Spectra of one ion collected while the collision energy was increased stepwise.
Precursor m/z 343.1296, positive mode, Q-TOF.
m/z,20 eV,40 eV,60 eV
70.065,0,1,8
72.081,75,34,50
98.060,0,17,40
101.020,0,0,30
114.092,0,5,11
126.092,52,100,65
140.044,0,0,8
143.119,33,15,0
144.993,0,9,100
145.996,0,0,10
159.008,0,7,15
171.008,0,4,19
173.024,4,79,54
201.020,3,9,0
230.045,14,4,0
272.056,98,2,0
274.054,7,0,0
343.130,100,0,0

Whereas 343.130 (C16H21F2N2O2S+) is the most intense fragment under gentle conditions, 144.993 (C6H3F2S+) prevails under harsh ones.
- Selected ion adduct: [M+H]+
- MS2 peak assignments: 272.056 C12H12F2NO2S+, 230.045 C10H10F2NOS+, 173.024 C8H7F2S+, 171.008 C8H5F2S+, 159.008 C7H5F2S+, 144.993 C6H3F2S+, 143.119 C7H15N2O+, 126.092 C7H12NO+
- Proposed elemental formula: C16H20F2N2O2S
- Best-matching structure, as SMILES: O=C(CCSc1cc(F)ccc1F)NCCC(=O)N1CCCC1
